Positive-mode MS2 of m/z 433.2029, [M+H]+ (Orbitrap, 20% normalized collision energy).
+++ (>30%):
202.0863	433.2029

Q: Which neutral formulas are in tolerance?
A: C16H31ClF2N4O5 (+1.2 ppm), C25H25FN4O2 (-1.2 ppm), C16H34ClFN4O4S (-4.0 ppm), C17H32ClF3N4OS (+4.3 ppm); 78 CHNOPSFCl formulas within 5 ppm
Q: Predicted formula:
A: C25H25FN4O2
Q: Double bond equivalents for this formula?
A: 15
Q: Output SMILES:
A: Cc1ccc(C(=O)N2CCCn3nc(-c4ccc(F)cc4)cc3C2)cc1N1CCCC1=O
